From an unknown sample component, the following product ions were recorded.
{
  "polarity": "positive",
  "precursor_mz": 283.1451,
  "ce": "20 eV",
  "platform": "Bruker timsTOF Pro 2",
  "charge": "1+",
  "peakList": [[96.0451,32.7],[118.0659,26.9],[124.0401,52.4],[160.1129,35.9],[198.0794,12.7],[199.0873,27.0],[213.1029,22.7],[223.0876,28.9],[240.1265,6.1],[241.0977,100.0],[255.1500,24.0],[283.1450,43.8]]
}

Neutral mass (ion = [M+H]+): 283.1451 - 1.0073 = 282.1378 Da.
10 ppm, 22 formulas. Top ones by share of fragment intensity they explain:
C9H20ClFN6O +2.5 ppm, 80%
C8H20FN6O2P +3.1 ppm, 75%
C17H18N2O2 +3.5 ppm, 100%
C7H16F2N8O2 +4.9 ppm, 75%
Preferred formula C17H18N2O2 -- +3.5 ppm, RDBE 10, strongest fragment support.
With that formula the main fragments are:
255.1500 C16H19N2O+, loss of carbon monoxide (CO)
241.0977 C14H13N2O2+, loss of propene (C3H6)
223.0876 C14H11N2O+, loss of C3H8O
213.1029 C13H13N2O+, loss of C4H6O
199.0873 C12H11N2O+, loss of C5H8O
160.1129 C11H14N+, loss of C6H5NO2
124.0401 C6H6NO2+, loss of C11H13N
118.0659 C8H8N+, loss of C9H11NO2
96.0451 C5H6NO+, loss of C12H13NO
Pretty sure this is N-(3-ethynylphenyl)-2-(5-methyl-1,2-oxazol-3-yl)-N-(propan-2-yl)acetamide, C17H18N2O2, SMILES C#Cc1cccc(N(C(=O)Cc2cc(C)on2)C(C)C)c1.
